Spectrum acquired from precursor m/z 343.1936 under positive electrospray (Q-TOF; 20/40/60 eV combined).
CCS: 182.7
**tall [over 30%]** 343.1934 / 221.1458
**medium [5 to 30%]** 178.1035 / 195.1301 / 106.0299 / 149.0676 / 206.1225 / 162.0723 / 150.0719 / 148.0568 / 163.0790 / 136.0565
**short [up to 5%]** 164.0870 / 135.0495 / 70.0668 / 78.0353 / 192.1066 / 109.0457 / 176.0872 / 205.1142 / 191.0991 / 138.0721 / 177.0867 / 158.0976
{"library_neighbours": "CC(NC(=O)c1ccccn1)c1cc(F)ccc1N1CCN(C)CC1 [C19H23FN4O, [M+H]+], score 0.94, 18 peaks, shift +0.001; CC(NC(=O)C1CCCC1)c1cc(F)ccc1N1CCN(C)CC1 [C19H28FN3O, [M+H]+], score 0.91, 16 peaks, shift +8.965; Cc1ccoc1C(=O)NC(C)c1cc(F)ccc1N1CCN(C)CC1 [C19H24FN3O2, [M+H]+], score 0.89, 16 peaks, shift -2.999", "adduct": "[M+H]+", "formula": "C19H23FN4O", "precursor_ion": "C19H24FN4O+", "fragments": "221.1458 C13H18FN2+, 206.1225 C12H15FN2+, 195.1301 C11H16FN2+, 178.1035 C11H13FN+, 106.0299 C6H4NO+", "smiles": "CC(NC(=O)c1ccncc1)c1cc(F)ccc1N1CCN(C)CC1"}
